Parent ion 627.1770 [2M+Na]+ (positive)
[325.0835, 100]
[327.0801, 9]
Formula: C15H15ClN4O
Precursor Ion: C30H30Cl2N8NaO2+
Rdbe: 10
Instrument: Bruker timsTOF Pro 2
Collision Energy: 40 eV
Ccs: 233.2
